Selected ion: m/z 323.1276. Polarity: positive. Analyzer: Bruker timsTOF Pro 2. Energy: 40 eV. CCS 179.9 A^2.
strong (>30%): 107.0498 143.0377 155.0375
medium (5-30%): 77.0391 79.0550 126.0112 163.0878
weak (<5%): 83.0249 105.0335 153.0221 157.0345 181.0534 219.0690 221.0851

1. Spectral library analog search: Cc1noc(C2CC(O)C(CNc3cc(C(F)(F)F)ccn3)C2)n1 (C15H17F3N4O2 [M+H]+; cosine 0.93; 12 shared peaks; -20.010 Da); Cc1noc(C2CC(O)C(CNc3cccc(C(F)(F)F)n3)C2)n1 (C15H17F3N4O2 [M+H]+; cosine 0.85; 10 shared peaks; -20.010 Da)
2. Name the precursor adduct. [M+H]+
3. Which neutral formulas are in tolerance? C15H19ClN4O2 (+2.1 ppm), C11H17F3N6S (+4.9 ppm), C9H19F4N4O2P (+6.7 ppm); 58 CHNOPSFCl formulas within 10 ppm
4. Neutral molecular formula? C15H19ClN4O2
5. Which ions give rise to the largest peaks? 221.0851 C12H14ClN2+, 155.0375 C7H8ClN2+, 153.0221 C7H6ClN2+, 143.0377 C6H8ClN2+, 126.0112 C6H5ClN+, 83.0249 C3H3N2O+, 79.0550 C6H7+, 77.0391 C6H5+
6. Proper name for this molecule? (1R,2R,4S)-2-{[(3-chloro-4-methylpyridin-2-yl)amino]methyl}-4-(3-methyl-1,2,4-oxadiazol-5-yl)cyclopentan-1-ol
7. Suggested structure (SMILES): Cc1noc(C2CC(O)C(CNc3nccc(C)c3Cl)C2)n1
